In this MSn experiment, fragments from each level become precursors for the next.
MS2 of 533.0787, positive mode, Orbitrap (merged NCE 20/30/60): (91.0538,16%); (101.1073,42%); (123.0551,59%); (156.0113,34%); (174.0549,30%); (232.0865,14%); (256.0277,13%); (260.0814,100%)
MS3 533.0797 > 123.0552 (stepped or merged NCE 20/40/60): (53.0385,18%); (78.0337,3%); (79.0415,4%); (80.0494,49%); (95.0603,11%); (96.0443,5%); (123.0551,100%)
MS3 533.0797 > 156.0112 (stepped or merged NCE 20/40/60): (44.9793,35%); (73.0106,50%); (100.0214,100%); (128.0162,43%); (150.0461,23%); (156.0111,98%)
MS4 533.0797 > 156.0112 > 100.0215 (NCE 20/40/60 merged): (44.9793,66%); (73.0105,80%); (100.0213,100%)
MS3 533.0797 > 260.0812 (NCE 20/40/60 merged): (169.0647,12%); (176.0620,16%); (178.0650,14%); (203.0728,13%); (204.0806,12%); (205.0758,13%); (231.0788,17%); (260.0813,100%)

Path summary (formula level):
C22H21N4O8S2+ -(C16H14N2O7S2)-> C6H7N2O+
C22H21N4O8S2+ -(C16H15N3O6S)-> C6H6NO2S+ -(C2O2)-> C4H6NS+
{"adduct": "[M]+", "formula": "C22H21N4O8S2+", "class": "Beta lactams", "smiles": "NC(=O)c1cc[n+](CC2=C(C(=O)O)N3C(=O)C(NC(=O)C(c4ccccc4)S(=O)(=O)O)C3SC2)cc1", "name": "cefsulodin"}
